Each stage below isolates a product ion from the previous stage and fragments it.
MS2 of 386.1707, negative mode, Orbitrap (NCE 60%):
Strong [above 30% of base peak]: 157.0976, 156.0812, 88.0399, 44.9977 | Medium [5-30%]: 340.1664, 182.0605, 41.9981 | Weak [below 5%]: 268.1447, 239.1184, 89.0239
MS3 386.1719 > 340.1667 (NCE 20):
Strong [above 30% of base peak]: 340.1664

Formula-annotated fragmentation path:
C20H24N3O5- -(CH2O2)-> C19H22N3O3-
Anyone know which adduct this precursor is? [M+HCOO]-. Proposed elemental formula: C19H23N3O3. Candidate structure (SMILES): N1(C(=O)c2c[nH]cc2Cc2ccccc2)CCN(C(=O)COC)CC1.
